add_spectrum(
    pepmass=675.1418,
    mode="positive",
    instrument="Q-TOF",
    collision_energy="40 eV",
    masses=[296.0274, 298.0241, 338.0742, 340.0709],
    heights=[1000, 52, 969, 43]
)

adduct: [2M+H]+
formula: C13H15N5O2S2
fragments: 338.0742 C13H16N5O2S2+
